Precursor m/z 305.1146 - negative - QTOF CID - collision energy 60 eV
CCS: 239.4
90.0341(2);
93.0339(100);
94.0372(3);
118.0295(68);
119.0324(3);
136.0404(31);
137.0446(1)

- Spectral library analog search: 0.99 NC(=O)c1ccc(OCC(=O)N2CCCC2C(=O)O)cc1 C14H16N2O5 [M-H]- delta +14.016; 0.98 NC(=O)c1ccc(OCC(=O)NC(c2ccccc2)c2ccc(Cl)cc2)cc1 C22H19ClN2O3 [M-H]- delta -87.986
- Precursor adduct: [M-H]-
- Neutral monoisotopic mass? 306.1216
- Candidate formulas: C15H18N2O5 (+1.0 ppm), C16H14N6O (-3.4 ppm), C10H19ClN6O3 (+3.8 ppm); 39 CHNOPSFCl formulas within 10 ppm
- Best-fit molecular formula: C15H18N2O5
- Looking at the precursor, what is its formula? C15H17N2O5-
- What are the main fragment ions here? 136.0404 C7H6NO2-; 118.0295 C7H4NO-; 93.0339 C6H5O-
- Which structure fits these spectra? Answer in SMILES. NC(=O)c1ccc(OCCC(=O)N2CCCC2C(=O)O)cc1
